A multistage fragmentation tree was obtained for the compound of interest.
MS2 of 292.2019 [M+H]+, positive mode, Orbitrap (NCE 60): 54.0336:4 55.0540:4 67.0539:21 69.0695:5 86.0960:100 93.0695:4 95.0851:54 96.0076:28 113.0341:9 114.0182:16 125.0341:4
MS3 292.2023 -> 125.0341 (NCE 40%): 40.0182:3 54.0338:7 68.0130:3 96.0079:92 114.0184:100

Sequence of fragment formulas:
C16H26N3O2+ -(C11H21N)-> C5H5N2O2+
Molecular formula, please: C16H25N3O2. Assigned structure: C(=O)(NCC1(N2CCCCC2)CCCCC1)c1ccon1.
